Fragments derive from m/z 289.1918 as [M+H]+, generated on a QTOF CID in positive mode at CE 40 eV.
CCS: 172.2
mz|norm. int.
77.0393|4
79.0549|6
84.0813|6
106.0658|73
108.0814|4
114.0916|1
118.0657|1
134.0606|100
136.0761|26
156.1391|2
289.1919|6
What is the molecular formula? C17H24N2O2
Identify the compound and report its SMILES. Cc1ccc(C(=O)N2CCCC(OCC3CC3)C2)c(C)n1
